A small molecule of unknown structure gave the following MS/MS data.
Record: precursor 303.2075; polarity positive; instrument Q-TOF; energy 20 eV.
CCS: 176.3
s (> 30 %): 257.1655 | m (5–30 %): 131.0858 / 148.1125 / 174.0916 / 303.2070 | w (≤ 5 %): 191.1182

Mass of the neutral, [M+H]+ basis: 303.2075 - 1.0073 = 302.2002 Da
For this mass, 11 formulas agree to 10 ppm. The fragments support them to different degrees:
C18H26N2O2 +2.6 ppm, 100%
C8H24F2N8O2 +4.0 ppm, 85%
C11H23FN8O +7.7 ppm, 71%
The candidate C18H26N2O2 wins on explained fragment intensity; error +2.6 ppm, RDBE 7.
Key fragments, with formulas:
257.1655 C16H21N2O+, loss of ethanol (C2H6O)
191.1182 C11H15N2O+, loss of C7H12O
174.0916 C11H12NO+, loss of C7H15NO
148.1125 C10H14N+, loss of C8H13NO2
131.0858 C10H11+, loss of C8H16N2O2
Interpreted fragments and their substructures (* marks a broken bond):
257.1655 *C1CCCC1NC(=O)N1Cc2ccccc2CC1C
191.1182 *NC(=O)N1Cc2ccccc2CC1C
174.0916 *C(=O)N1Cc2ccccc2CC1C
148.1125 *N1Cc2ccccc2CC1C
Correct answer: O=C(NC1CCCC1OCC)N1Cc2ccccc2CC1C with formula C18H26N2O2
